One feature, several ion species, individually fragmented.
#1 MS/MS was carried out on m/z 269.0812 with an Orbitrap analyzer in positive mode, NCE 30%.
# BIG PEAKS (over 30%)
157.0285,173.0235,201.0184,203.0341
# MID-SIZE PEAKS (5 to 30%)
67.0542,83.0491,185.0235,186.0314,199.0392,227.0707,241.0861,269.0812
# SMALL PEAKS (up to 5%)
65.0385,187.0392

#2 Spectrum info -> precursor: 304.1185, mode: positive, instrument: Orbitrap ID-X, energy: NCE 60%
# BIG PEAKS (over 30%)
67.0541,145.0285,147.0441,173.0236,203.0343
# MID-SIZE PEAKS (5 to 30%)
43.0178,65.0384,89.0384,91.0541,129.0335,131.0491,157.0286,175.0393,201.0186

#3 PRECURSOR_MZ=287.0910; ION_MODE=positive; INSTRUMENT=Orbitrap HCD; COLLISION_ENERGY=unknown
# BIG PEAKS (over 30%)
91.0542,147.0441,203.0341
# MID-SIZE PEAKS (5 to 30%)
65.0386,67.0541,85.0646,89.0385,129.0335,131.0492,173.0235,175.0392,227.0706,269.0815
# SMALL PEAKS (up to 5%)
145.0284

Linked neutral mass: 286.0845 from 269.0812 as [M+H-H2O]+, 286.0847 from 304.1185 as [M+NH4]+, 286.0837 from 287.0910 as [M+H]+
{"formula": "C16H14O5", "fragments": "from the [M+H]+ precursor, 203.0341 C11H7O4+; 175.0392 C10H7O3+; 173.0235 C10H5O3+; 67.0541 C5H7+; 65.0386 C5H5+", "class": "Coumarins and derivatives / Furanocoumarins", "name": "Heraclenin", "smiles": "C(Oc1c2occc2cc2ccc(=O)oc12)C1OC1(C)C", "main_family": "Apiaceae"}
